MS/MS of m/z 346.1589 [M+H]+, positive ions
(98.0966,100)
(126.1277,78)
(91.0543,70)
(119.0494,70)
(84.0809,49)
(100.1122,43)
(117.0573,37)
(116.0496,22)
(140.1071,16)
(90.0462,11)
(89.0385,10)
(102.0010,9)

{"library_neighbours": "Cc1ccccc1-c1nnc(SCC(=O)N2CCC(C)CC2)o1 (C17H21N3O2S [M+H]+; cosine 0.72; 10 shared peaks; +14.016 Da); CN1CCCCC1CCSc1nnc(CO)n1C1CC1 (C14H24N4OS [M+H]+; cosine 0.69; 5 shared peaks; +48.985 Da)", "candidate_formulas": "C10H25ClFN7OS (+0.7 ppm), C16H17F2N7 (+0.8 ppm), C18H23N3O2S (+1.5 ppm), C17H28ClNO2S (-3.8 ppm); 58 CHNOPSFCl formulas within 10 ppm", "formula": "C18H23N3O2S", "precursor_ion": "C18H24N3O2S+", "diagnostic_ions": "84.0809 = tetrahydropyridinium (piperidine type)", "rdbe": "9", "smiles": "Cc1ccccc1-c1nnc(SC(C)C(=O)N2CCC(C)CC2)o1", "instrument": "Bruker timsTOF Pro 2", "collision_energy": "60 eV", "ccs": "187.1"}
